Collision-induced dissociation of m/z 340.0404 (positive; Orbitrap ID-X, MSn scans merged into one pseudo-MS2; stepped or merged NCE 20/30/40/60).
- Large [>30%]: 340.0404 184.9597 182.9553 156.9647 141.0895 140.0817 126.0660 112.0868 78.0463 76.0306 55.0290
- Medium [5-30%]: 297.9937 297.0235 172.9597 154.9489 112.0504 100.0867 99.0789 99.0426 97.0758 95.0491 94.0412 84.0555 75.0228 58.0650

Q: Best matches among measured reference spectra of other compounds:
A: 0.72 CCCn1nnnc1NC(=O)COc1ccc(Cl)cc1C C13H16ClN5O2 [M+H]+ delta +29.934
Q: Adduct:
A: [M+H]+
Q: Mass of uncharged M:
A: 339.0331
Q: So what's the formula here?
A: C12H14BrN5O2
Q: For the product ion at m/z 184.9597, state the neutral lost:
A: C5H9N5O
Q: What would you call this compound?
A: 2-(4-bromophenoxy)-N-(1-propyl-1H-tetraazol-5-yl)acetamide
Q: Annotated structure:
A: CCCn1nnnc1NC(=O)COc1ccc(Br)cc1
